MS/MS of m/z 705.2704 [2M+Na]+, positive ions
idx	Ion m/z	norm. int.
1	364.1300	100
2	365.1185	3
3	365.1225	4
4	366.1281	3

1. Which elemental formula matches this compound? C15H23N3O4S
2. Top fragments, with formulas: 364.1300 C15H23N3NaO4S+
3. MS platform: Bruker timsTOF Pro 2
4. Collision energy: 20/40/60 eV combined
5. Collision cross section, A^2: 255.6
